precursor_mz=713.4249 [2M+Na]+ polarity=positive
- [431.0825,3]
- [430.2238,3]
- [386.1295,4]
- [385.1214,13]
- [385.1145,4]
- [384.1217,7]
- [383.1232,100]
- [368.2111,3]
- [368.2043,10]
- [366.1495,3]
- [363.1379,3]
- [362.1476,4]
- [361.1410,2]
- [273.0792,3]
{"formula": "C18H27N5O2", "instrument": "Bruker timsTOF Pro 2", "collision_energy": "stepped 20/40/60 eV", "ccs": "262.9"}
